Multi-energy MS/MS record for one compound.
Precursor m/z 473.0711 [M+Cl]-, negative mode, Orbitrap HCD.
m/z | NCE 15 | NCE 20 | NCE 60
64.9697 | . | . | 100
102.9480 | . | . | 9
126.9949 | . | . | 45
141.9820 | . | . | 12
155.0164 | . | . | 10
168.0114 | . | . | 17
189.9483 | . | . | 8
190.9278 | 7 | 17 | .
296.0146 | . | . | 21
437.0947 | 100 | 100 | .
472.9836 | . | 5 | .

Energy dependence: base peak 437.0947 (C20H22ClN2O5S-) at low CE -> 64.9697 (HO2S-) at high CE.
{"fragments": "437.0947 C20H22ClN2O5S-; 296.0146 C13H11ClNO3S-; 126.9949 C6H4ClO-; 64.9697 HO2S-", "formula": "C20H23ClN2O5S", "smiles": "O=C(COc1ccc(S(=O)(=O)NCc2ccccc2)cc1Cl)NCC1CCCO1"}
